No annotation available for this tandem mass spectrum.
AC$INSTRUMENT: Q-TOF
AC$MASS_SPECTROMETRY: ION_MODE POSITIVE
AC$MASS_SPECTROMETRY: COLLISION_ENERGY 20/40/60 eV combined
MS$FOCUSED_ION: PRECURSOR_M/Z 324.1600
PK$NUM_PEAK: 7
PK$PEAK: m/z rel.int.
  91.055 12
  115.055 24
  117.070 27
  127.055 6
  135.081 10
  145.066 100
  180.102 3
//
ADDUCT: [M+H]+
FORMULA: C20H21NO3
RDBE: 11
GROUPS: amide; methoxy; benzene ring; furan
SMILES: COc1cc(CC(=O)NC(C)c2cc3ccccc3o2)ccc1C
